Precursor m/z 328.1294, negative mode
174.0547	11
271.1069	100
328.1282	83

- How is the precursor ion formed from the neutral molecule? [M-H]-
- Elemental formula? C17H19N3O4
- Fragment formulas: 271.1069 C15H15N2O3-; 174.0547 C10H8NO2-
- Structure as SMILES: Cc1cc(=O)oc2cc(NC(=O)C3CCCN3C(=O)CN)ccc12
- Instrument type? Orbitrap ID-X
- CE: NCE 20%
